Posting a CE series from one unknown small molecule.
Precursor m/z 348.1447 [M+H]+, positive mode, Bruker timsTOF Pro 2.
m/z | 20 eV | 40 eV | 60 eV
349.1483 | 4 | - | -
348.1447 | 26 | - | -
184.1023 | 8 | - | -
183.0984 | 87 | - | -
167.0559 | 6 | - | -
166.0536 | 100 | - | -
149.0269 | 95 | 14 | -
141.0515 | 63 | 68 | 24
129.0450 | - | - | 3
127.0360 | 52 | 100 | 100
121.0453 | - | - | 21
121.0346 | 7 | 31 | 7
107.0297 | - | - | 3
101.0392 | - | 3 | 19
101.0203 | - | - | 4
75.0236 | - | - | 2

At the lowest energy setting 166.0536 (C5H12NO3S+) is the base peak; at the highest, 127.0360 (C7H5F2+) is.
What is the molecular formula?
C16H23F2NO3S
Write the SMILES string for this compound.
CS(=O)(=O)CCCC(=O)NC(c1ccc(F)cc1F)C(C)(C)C
